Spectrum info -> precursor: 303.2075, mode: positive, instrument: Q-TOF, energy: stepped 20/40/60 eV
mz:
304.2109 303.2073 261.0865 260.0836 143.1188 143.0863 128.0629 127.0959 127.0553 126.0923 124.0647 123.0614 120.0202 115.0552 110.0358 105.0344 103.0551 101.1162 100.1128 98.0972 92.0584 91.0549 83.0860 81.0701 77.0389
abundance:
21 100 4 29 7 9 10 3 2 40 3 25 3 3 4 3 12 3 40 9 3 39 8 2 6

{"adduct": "[M+H]+", "neutral_mass": "302.1994", "formula": "C18H26N2O2", "fragments": "143.0863 C11H11+, 128.0629 C10H8+, 126.0923 C7H12NO+, 103.0551 C8H7+, 100.1128 C6H14N+, 98.0972 C6H12N+, 91.0549 C7H7+, 83.0860 C6H11+", "smiles": "O=C(NC1CC(CO)(c2ccccc2)C1)N1CCCCCC1"}
